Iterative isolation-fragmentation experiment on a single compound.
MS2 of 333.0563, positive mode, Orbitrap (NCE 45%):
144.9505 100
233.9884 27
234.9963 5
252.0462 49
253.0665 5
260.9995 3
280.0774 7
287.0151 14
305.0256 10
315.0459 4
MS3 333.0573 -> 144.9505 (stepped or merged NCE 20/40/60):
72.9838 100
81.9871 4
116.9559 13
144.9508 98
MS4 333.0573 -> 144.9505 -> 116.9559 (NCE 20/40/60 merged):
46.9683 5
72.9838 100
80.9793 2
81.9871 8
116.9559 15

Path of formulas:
C15H14ClN4OS+ -(C10H12N4)-> C5H2ClOS+ -(CO)-> C4H2ClS+
Adduct: [M+H]+
Formula: C15H13ClN4OS
Name: 5-CHLORO-N-{3-CYCLOBUTYL-[1,2,4]TRIAZOLO[4,3-A]PYRIDIN-8-YL}THIOPHENE-2-CARBOXAMIDE
Smiles: O=C(Nc1cccn2c(C3CCC3)nnc12)c1ccc(Cl)s1
